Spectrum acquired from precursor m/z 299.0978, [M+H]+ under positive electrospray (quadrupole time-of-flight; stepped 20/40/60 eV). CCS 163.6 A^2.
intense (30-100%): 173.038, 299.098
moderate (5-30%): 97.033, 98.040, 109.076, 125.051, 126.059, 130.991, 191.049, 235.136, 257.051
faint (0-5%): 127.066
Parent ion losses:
C3H6 (propene) to 257.051
Neutral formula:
C12H15FN4O2S
What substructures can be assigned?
sulfonamide; pyridine; imidazole; aryl fluoride
Which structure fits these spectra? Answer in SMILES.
CC(C)n1cnc(S(=O)(=O)N(C)c2ncccc2F)c1
